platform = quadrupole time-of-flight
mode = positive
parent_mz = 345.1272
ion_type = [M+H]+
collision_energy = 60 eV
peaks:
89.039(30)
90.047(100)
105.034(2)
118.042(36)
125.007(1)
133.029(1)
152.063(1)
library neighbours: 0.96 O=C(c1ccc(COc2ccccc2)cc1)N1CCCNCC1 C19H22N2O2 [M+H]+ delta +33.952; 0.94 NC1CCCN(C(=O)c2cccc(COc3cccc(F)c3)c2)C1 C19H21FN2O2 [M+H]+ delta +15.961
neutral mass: 344.1195
formula: C18H20N2O3S
diagnostic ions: 105.034 = benzoyl
smiles: NC1CCN(C(=O)c2cccc(CS(=O)(=O)c3ccccc3)c2)C1
